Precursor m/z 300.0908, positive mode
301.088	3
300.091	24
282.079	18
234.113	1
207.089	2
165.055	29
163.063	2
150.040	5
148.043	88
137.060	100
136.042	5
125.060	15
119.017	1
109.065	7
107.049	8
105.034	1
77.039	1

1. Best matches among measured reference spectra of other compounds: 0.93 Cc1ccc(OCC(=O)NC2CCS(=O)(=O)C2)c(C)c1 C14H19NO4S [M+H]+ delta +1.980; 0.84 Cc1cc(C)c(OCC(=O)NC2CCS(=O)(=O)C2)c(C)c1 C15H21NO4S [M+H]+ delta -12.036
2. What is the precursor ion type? [M+H]+
3. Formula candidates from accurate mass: C13H17NO5S (+2.6 ppm), C8H18ClN5O3S (+5.5 ppm), C14H18FNOS2 (+7.2 ppm), C19H10FN3 (-7.9 ppm); 36 CHNOPSFCl formulas within 10 ppm
4. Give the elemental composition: C13H17NO5S
5. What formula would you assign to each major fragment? 282.079 C13H16NO4S+; 165.055 C9H9O3+; 148.043 C5H10NO2S+; 137.060 C8H9O2+; 136.042 C4H10NO2S+; 125.060 C7H9O2+; 109.065 C7H9O+; 107.049 C7H7O+
6. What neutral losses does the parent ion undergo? H2O (water) to 282.079
7. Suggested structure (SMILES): COc1cccc(OCC(=O)NC2CCS(=O)(=O)C2)c1
8. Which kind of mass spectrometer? Bruker timsTOF Pro 2
9. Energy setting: 20 eV
10. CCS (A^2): 169.9
